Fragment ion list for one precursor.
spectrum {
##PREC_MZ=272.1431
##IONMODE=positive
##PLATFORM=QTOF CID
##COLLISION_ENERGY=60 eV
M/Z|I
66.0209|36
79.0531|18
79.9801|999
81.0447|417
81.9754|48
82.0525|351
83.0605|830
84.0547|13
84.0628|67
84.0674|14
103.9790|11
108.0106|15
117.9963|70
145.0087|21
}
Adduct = [M+H]+
Formula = C12H21N3O2S
Name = N-cyclohexyl-N-ethyl-1-methyl-1H-pyrazole-4-sulfonamide
Smiles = CCN(C1CCCCC1)S(=O)(=O)c1cnn(C)c1
